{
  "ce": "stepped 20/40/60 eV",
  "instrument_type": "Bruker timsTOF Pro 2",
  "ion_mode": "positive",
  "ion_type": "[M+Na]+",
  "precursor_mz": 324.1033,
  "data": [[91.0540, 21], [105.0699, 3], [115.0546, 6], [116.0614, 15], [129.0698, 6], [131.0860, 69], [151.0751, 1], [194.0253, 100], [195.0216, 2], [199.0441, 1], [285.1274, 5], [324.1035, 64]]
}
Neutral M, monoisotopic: 301.1136
Determine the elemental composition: C17H19NO2S
Fragment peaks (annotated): 194.0253 C7H9NNaO2S+; 131.0860 C10H11+; 129.0698 C10H9+; 116.0614 C9H8+; 115.0546 C9H7+; 91.0540 C7H7+
Structurally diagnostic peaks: 91.0540 = benzyl/tropylium
Structure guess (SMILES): Cc1ccc(S(=O)(=O)NC2CCc3cc(C)ccc32)cc1
